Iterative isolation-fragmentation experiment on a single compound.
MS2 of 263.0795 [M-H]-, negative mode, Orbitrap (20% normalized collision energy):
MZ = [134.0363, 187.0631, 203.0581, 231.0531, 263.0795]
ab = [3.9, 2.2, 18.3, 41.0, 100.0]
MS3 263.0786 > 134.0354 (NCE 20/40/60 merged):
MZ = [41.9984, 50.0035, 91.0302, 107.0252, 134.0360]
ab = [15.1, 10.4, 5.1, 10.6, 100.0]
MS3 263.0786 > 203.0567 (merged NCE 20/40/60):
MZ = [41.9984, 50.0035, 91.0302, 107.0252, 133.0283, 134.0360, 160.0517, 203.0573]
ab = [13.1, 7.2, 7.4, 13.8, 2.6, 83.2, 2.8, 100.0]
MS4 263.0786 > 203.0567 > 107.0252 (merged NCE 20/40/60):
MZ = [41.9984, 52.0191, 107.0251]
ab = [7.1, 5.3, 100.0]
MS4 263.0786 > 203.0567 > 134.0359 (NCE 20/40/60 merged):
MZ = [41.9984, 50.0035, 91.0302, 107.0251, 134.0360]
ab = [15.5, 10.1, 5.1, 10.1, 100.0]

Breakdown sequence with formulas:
C11H11N4O4- -(C5H7NO3)-> C6H4N3O-
C11H11N4O4- -(C2H4O2)-> C9H7N4O2- -(C3H3NO)-> C6H4N3O-
FORMULA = C11H12N4O4
SMILES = COC(=O)C(C)NC(=O)c1ccc2[nH]c(=O)[nH]c2n1
